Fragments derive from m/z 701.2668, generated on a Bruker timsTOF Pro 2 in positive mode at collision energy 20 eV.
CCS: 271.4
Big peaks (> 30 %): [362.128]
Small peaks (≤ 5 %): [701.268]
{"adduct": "[2M+Na]+", "formula": "C19H18FN3O2"}
